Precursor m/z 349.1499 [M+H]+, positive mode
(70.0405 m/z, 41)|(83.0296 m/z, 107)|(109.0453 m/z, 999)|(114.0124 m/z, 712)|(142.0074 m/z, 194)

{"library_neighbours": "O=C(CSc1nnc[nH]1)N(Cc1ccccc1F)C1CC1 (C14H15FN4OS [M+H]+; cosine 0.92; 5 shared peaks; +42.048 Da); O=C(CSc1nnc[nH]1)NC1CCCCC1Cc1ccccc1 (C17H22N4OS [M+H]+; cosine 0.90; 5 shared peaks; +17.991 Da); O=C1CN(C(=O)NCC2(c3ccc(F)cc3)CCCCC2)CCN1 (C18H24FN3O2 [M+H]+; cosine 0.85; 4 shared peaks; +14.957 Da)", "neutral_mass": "348.1420", "candidate_formulas": "C16H28O4S2 (-0.8 ppm), C17H21FN4OS (+1.8 ppm), C19H19F3N2O (-6.7 ppm), C21H23ClF2 (-8.6 ppm); 69 CHNOPSFCl formulas within 10 ppm", "formula": "C17H21FN4OS", "precursor_ion": "C17H22FN4OS+", "fragments": "142.0074 C4H4N3OS+, 114.0124 C3H4N3S+, 109.0453 C7H6F+, 70.0405 C2H4N3+", "diagnostic_ions": "109.0453 = fluorobenzyl", "smiles": "CC(C)n1cnnc1SCC(=O)N(Cc1ccccc1F)C1CC1", "instrument": "Bruker timsTOF Pro 2", "collision_energy": "60 eV", "ccs": "178.5"}
